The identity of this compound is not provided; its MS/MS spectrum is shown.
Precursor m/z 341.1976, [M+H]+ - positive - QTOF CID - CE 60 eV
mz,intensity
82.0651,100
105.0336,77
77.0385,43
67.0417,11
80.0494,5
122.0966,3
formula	C19H24N4O2
groups	amide; tertiary amine; benzene ring; piperidine; pyrrolidine
smiles	Cc1nnc(CN2C3CCC2CC(N(C)C(=O)c2ccccc2)C3)o1
